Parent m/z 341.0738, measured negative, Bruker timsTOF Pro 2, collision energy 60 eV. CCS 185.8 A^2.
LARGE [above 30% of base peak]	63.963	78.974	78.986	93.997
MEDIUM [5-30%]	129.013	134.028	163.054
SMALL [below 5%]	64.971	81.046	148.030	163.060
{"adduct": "[M-H]-", "formula": "C15H19ClN2O3S", "smiles": "CS(=O)(=O)NC1CCN(C(=O)C2CC2c2ccc(Cl)cc2)C1"}
